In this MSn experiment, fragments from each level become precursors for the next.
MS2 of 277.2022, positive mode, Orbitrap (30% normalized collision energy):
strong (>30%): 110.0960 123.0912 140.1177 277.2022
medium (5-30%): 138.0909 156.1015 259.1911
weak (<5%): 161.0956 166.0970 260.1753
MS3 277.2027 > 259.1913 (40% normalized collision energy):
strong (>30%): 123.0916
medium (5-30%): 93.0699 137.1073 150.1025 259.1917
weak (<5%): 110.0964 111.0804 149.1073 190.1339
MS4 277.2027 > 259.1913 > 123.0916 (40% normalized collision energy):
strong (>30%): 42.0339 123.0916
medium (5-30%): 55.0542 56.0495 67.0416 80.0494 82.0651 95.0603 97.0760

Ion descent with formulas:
C15H25N4O+ -(H2O)-> C15H23N4+ -(C8H12N2)-> C7H11N2+
Q: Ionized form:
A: [M+H]+
Q: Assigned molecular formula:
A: C15H24N4O
Q: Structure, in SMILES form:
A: Cc1cc(CCNC(=O)C23CCCC2NCC3)nn1C
